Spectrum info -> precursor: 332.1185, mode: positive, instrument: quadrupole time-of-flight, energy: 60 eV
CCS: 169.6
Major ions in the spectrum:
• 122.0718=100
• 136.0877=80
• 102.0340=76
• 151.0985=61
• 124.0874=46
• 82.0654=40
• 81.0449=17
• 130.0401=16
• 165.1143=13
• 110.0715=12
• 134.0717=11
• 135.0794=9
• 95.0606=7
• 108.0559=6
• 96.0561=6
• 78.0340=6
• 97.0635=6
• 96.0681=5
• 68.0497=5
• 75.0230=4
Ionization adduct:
[M+H]+
Elemental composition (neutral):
C15H17N5O2S
Q: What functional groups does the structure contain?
nitrile, sulfonamide, benzene ring
Proposed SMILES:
CN(Cc1nnc(C2CC2)n1C)S(=O)(=O)c1ccccc1C#N
